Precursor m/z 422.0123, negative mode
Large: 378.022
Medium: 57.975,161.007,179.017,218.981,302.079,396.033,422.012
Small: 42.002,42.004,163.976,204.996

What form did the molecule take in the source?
[M-H]-
MONOISOTOPIC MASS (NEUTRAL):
423.0211
Provide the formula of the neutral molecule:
C19H12F3NO3S2
Composition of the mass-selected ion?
C19H11F3NO3S2-
Neutral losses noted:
CO2 (carbon dioxide) to 378.022
Best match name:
CY-09
Candidate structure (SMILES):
c1cc(C=C2SC(=S)N(Cc3cccc(C(F)(F)F)c3)C2=O)ccc1C(=O)O
Instrument:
Orbitrap ID-X
Collision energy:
NCE 20
